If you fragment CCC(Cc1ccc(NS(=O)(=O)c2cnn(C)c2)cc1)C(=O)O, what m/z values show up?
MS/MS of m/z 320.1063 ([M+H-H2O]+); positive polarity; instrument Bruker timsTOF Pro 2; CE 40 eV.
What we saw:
strong (>30%): 130.066 [C9H8N+] 144.081 [C10H10N+] 203.064
medium (5-30%): 117.070 [C9H9+] 157.076 170.084 189.049 231.059
Ion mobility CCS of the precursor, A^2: 173.0
